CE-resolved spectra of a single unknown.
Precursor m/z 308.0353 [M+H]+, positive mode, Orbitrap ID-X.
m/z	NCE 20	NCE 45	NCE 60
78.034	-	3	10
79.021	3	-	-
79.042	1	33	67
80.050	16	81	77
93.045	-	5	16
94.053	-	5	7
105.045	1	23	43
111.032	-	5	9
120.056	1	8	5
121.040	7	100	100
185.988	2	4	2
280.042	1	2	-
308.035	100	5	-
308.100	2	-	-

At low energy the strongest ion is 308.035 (C14H12Cl2N3O+), but at high energy 121.040 (C6H5N2O+) outgrows it.
{"fragments": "121.040 C6H5N2O+, 105.045 C6H5N2+, 93.045 C5H5N2+, 80.050 C5H6N+, 79.042 C5H5N+", "formula": "C14H11Cl2N3O", "smiles": "CC(=NNC(=O)c1ccncc1)c1ccc(Cl)c(Cl)c1"}
